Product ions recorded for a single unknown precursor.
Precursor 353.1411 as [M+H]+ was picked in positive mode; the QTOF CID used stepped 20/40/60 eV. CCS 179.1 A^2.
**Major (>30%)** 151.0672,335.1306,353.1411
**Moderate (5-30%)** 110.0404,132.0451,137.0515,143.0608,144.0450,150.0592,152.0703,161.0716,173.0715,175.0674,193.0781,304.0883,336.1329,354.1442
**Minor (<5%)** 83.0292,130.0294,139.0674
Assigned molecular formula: C19H17FN4O2
Output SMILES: Cn1c(CN2CCC(=O)Nc3cc(F)ccc32)nc2ccccc2c1=O
